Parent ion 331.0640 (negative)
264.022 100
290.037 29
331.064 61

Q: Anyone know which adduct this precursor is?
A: [M-H]-
Q: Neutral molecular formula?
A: C12H17ClN4O3S
Q: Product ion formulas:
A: 290.037 C10H13ClN3O3S-; 264.022 C8H11ClN3O3S-
Q: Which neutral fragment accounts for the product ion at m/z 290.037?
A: C2H3N
Q: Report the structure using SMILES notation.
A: CC(CC#N)NS(=O)(=O)c1cnc(NCCCO)c(Cl)c1
Q: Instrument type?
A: Bruker timsTOF Pro 2
Q: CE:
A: 20 eV
Q: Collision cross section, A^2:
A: 179.3
